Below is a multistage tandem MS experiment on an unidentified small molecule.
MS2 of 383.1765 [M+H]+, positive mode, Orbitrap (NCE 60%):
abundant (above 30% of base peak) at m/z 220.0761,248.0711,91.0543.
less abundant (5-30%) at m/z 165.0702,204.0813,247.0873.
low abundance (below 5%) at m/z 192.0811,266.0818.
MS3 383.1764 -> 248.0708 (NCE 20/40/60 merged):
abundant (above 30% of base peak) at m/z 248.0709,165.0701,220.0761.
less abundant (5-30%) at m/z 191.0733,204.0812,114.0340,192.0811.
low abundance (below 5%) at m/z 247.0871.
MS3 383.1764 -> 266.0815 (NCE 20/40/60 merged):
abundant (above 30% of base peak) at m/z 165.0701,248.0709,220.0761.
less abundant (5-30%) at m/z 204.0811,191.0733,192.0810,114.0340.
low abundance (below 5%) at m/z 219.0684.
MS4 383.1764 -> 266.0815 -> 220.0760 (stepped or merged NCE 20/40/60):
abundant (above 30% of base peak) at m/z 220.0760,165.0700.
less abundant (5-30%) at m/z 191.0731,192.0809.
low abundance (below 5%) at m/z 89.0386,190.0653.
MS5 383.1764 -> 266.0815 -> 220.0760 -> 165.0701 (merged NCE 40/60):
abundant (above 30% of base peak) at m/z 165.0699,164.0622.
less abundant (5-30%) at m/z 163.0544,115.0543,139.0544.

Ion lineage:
C25H23N2O2+ -(C9H13N)-> C16H10NO2+
FORMULA	C25H22N2O2
SMILES	CCC(NC(=O)c1c(O)c(-c2ccccc2)nc2ccccc12)c1ccccc1
